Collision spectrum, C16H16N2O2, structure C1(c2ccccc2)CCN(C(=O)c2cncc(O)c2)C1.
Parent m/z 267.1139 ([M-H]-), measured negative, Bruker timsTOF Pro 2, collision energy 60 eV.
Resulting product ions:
abundant (> 30 %): 93.0225 [C5H3NO-]; 94.0297 [C5H4NO-]; 119.0256 [C6H3N2O-]
less abundant (5–30 %): 108.0452 [C6H6NO-]; 122.0253 [C6H4NO2-]; 133.0427 [C7H5N2O-]; 147.0205 [C7H3N2O2-]; 149.0351 [C7H5N2O2-]
CCS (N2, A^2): 172.8
